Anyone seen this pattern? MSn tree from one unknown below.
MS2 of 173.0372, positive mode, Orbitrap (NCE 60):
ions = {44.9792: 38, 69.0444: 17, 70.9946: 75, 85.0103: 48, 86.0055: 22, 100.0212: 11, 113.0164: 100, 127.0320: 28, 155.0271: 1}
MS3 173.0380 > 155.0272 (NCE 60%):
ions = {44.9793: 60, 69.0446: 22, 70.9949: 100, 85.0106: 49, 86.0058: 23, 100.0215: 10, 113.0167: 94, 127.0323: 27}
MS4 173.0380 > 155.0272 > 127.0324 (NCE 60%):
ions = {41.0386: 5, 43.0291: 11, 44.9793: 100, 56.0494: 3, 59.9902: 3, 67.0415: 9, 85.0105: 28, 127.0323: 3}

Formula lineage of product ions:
C6H9N2O2S+ -(H2O)-> C6H7N2OS+ -(CO)-> C5H7N2S+
Which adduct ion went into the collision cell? [M+H]+. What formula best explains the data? C6H8N2O2S. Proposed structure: Nc1nc(CCC(=O)O)cs1.
